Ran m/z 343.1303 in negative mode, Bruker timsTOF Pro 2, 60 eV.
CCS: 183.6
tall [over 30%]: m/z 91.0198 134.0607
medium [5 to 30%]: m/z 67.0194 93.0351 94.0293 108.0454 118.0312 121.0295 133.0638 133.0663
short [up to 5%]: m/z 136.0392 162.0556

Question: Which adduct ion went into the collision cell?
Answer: [M-H]-
Question: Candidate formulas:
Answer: C18H20N2O5 (+1.0 ppm), C15H21FN2O6 (-2.3 ppm), C13H21ClF4N4 (-4.4 ppm); 72 CHNOPSFCl formulas within 10 ppm
Question: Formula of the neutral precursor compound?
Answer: C18H20N2O5
Question: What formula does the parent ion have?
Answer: C18H19N2O5-
Question: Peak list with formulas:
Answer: 134.0607 C8H8NO-, 133.0663 C9H9O-, 121.0295 C7H5O2-, 108.0454 C6H6NO-, 94.0293 C5H4NO-, 93.0351 C6H5O-, 91.0198 C6H3O-, 67.0194 C4H3O-
Question: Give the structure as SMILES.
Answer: CC(NC(=O)c1ccoc1)C(=O)NC(C)(C)c1ccc2c(c1)OCO2
Question: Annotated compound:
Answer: N-[2-(1,3-dioxaindan-5-yl)propan-2-yl]-2-[(furan-3-yl)formamido]propanamide
